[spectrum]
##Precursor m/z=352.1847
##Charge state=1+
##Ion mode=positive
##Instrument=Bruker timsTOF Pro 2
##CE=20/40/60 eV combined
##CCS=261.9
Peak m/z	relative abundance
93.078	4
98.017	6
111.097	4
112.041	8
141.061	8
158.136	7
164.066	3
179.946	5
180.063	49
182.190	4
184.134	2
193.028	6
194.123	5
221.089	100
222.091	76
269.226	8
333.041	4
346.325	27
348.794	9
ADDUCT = [M+H]+
FORMULA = C18H23F2N3O2
FRAGMENTS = 221.089 C12H11F2N2+
SMILES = Cc1nn(-c2ccc(F)cc2F)c(C)c1CNCC1(O)CCOCC1
